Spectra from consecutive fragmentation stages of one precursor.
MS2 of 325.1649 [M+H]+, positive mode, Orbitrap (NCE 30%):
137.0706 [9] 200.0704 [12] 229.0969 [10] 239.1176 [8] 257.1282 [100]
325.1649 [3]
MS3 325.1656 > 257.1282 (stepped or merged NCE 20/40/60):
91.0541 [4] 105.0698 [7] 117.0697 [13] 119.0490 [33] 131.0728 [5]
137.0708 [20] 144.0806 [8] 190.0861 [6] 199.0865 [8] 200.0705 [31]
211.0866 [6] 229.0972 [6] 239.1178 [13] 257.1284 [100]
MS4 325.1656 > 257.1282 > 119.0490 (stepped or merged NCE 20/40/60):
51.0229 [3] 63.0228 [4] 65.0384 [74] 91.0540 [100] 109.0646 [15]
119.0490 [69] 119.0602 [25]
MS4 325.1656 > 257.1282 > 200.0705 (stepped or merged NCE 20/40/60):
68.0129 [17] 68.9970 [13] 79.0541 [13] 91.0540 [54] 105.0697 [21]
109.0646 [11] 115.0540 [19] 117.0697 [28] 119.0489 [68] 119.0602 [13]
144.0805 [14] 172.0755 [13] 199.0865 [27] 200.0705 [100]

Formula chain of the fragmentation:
C18H21N4O2+ -(C3H4N2)-> C15H17N2O2+ -(C3H7N)-> C12H10NO2+
formula: C18H20N4O2
smiles: Cc1ccc(-c2cc(CC(=O)NCCCn3ccnc3)no2)cc1
